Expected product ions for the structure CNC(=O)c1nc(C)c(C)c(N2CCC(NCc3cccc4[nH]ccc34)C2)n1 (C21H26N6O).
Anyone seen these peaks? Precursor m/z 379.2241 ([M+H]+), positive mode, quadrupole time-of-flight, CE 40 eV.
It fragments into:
W (below 5%) at m/z 174.1039 [C10H12N3+] / 222.1356 [C10H16N5O+].
M (5-30%) at m/z 163.0988 [C8H11N4+] / 191.1302 [C10H15N4+] / 205.1095 [C10H13N4O+] / 232.1566 [C12H18N5+] / 233.1419 [C12H17N4O+].
S (above 30% of base peak) at m/z 130.0661 [C9H8N+] / 250.1670 [C12H20N5O+].
